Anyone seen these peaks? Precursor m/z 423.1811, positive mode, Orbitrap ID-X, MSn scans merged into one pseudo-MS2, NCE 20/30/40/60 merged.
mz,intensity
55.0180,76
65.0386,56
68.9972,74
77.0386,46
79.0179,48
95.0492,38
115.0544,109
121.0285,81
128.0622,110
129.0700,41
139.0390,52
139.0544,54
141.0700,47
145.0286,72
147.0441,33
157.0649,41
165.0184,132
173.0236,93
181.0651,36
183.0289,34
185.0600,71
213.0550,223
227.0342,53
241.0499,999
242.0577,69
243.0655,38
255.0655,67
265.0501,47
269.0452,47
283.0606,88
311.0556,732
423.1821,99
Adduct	[M+H]+
Formula	C25H26O6
Precursor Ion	C25H27O6+
Diagnostic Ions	77.0386 = phenyl
Np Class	Shikimates and Phenylpropanoids > Flavonoids > Flavones
Smiles	CC(C)=CCc1c(-c2ccc(O)cc2O)oc2c(CC=C(C)C)c(O)cc(O)c2c1=O
Name	Mulberrin
Main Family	Moraceae
